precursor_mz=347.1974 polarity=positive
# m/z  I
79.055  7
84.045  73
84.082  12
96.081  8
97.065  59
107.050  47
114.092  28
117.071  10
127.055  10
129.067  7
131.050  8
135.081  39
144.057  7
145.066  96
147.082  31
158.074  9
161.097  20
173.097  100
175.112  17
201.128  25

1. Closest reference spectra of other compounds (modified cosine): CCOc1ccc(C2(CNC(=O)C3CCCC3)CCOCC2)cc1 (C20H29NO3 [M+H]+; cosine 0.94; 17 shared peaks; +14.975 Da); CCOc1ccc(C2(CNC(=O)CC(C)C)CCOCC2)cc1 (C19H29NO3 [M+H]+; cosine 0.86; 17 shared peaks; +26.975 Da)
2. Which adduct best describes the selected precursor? [M+H]+
3. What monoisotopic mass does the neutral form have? 346.1893
4. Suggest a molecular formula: C19H26N2O4
5. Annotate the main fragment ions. 173.097 C12H13O+, 145.066 C10H9O+, 107.050 C7H7O+, 97.065 C6H9O+, 84.045 C4H6NO+
6. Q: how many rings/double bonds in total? 8
7. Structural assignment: CCOc1ccc(C2(CNC(=O)C3CCC(=O)N3)CCOCC2)cc1
8. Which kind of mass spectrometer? Bruker timsTOF Pro 2
9. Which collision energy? 40 eV
